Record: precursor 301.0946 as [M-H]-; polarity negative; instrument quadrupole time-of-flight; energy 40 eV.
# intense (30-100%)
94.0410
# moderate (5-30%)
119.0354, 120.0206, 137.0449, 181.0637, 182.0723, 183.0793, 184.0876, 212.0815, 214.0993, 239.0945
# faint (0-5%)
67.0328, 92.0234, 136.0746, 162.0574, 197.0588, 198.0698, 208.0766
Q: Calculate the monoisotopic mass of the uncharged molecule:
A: 302.1015
Q: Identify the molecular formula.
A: C14H14N4O4
Q: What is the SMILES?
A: COCc1cc(NC(=O)c2nccnc2N)cc(C(=O)O)c1
